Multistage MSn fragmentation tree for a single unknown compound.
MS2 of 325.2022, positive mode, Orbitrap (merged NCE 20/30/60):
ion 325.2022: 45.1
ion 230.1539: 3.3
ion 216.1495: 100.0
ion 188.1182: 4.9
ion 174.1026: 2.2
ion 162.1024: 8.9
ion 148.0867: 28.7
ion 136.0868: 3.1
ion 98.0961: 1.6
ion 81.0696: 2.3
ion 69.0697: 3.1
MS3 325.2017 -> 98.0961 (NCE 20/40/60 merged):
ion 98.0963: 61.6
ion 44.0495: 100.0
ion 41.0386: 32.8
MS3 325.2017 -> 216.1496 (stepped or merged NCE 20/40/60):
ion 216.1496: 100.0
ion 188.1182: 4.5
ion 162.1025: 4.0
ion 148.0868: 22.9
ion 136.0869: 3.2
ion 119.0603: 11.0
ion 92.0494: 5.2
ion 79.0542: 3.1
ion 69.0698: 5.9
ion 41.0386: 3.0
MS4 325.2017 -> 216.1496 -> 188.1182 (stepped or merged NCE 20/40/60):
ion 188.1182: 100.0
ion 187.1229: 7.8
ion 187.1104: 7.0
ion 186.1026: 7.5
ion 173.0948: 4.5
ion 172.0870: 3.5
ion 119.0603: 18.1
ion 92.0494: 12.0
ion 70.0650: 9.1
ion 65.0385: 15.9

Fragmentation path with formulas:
C19H25N4O+ -(C13H13N3O)-> C6H12N+
C19H25N4O+ -(C6H7NO)-> C13H18N3+ -(C2H4)-> C11H14N3+
Note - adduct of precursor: [M+H]+. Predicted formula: C19H24N4O. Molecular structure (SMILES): Cc1cccnc1OCC1CCN(c2ncnc3c2CCC3)CC1.
